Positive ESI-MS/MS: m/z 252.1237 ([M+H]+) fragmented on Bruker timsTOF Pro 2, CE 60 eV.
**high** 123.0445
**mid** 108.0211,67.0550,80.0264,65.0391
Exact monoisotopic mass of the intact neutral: 251.1158. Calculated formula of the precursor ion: C13H18NO4+. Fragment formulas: 123.0445 C7H7O2+; 108.0211 C6H4O2+; 80.0264 C5H4O+; 67.0550 C5H7+; 65.0391 C5H5+. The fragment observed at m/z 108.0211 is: C6H4O2+. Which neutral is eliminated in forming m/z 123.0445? C6H11NO2. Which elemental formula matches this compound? C13H17NO4. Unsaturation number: 6. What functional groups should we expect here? carboxylic acid, amide, piperidine, furan. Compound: 1-(5-ethylfuran-2-carbonyl)piperidine-3-carboxylic acid. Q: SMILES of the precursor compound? CCc1ccc(C(=O)N2CCCC(C(=O)O)C2)o1.
